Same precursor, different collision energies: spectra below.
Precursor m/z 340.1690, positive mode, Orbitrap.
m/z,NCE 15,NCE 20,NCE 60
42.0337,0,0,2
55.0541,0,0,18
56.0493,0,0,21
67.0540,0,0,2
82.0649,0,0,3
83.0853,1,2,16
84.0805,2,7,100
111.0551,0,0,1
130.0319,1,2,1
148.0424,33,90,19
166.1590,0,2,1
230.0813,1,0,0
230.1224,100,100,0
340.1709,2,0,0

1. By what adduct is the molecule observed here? [M+H]+
2. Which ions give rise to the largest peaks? 148.0424 C5H10NO2S+; 84.0805 C5H10N+; 83.0853 C6H11+; 56.0493 C3H6N+; 55.0541 C4H7+
3. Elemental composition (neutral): C16H25N3O3S
4. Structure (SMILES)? Cc1ccc(OC2CCCN(S(=O)(=O)C3CCCCC3)C2)nn1
